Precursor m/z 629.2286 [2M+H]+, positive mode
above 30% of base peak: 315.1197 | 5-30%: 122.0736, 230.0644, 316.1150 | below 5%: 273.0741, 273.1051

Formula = C12H13F3N6O
Name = 7-methyl-1-[3-(trifluoromethyl)-[1,2,4]triazolo[4,3-b]pyridazin-6-yl]-1,4-diazepan-5-one
Smiles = CC1CC(=O)NCCN1c1ccc2nnc(C(F)(F)F)n2n1
Instrument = Bruker timsTOF Pro 2
Collision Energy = 60 eV
Ccs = 220.3
